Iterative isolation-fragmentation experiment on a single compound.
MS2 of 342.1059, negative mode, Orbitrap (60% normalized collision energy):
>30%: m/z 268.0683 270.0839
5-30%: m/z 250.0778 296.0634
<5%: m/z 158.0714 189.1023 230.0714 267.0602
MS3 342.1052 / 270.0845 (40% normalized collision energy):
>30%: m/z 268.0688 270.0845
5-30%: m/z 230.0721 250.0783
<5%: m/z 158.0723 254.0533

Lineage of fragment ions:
C18H14F2N3O2-, minus C3H4O2 gives C15H10F2N3-
State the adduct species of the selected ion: [M-H]-. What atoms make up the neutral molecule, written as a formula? C18H15F2N3O2. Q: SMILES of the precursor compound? CCOC(=O)c1cnc2nc(C)ccc2c1Nc1ccc(F)c(F)c1.
